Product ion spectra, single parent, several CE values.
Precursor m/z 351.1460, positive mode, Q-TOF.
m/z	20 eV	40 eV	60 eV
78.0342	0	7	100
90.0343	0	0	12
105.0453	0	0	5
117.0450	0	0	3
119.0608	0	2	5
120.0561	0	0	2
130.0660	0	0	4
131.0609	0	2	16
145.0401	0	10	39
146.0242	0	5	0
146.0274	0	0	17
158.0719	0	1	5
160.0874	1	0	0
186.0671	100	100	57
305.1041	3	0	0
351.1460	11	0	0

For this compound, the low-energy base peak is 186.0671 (C10H8N3O+) and the high-energy base peak is 78.0342 (C5H4N+).
Ion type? [M+H]+. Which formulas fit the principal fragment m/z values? 186.0671 C10H8N3O+, 90.0343 C6H4N+, 78.0342 C5H4N+. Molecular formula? C19H18N4O3. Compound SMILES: CCOC(=O)c1ccccc1NC(=O)c1cnn(-c2ccccn2)c1C.
